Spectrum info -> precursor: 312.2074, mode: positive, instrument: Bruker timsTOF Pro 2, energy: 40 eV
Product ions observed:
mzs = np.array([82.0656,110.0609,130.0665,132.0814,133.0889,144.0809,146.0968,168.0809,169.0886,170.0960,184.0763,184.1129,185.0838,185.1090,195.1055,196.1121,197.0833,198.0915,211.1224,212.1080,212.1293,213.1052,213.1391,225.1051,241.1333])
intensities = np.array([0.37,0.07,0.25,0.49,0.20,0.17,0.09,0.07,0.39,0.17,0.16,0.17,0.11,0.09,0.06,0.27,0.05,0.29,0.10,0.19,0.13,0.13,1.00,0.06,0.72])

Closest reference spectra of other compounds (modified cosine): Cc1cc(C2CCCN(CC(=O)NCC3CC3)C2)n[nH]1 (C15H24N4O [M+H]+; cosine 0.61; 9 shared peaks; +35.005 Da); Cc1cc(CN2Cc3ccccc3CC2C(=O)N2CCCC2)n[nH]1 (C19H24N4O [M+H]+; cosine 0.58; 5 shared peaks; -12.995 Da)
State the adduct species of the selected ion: [M+H]+
Top-ranked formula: C19H25N3O
Total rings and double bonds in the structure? 9
What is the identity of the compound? 1-[(1S,5R)-2-azabicyclo[3.1.0]hexane-1-carbonyl]-4-[(pyrrolidin-1-yl)methyl]-2,3-dihydro-1H-indole
Resolved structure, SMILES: C(=O)(N1CCc2c(CN3CCCC3)cccc21)C12CC1CCN2
